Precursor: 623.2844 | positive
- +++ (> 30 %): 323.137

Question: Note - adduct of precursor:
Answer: [2M+Na]+
Question: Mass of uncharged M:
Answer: 300.1474
Question: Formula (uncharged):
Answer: C17H20N2O3
Question: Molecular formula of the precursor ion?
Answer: C34H40N4NaO6+
Question: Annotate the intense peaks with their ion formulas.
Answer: 323.137 C17H20N2NaO3+
Question: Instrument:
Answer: Bruker timsTOF Pro 2
Question: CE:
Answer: 40 eV
Question: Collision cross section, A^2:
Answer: 248.6
